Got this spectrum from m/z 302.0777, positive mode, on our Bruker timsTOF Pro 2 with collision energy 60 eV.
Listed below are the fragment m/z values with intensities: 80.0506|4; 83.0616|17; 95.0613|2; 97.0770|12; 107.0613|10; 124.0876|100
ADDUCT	[M+H]+
FORMULA	C12H13F2N3O2S
PRECURSOR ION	C12H14F2N3O2S+
FRAGMENTS	97.0770 C5H9N2+
GROUPS	sulfonamide, benzene ring, pyrazole, aryl fluoride
SMILES	Cc1nn(C)c(NS(=O)(=O)c2cc(F)ccc2F)c1C
NAME	2,5-difluoro-N-(1,3,4-trimethyl-1H-pyrazol-5-yl)benzene-1-sulfonamide
